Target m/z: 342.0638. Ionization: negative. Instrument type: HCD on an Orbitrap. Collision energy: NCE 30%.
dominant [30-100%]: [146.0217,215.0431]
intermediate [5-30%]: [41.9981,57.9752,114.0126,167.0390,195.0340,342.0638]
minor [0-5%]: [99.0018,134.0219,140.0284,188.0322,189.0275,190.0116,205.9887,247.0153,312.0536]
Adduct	[M-H]-
Neutral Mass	343.0715
Candidate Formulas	C13H12F3N5OS (-1.1 ppm), C9H18ClN5O5S (-1.9 ppm), C14H13F3N3O2P (+3.9 ppm), C14H17NO7S (-4.4 ppm); 45 CHNOPSFCl formulas within 5 ppm
Formula	C13H12F3N5OS
Name	N-[1-(5-Methyl-1,3,4-thiadiazol-2-yl)azetidin-3-yl]-6-(trifluoromethyl)pyridine-3-carboxamide
Smiles	Cc1nnc(N2CC(NC(=O)c3ccc(C(F)(F)F)nc3)C2)s1
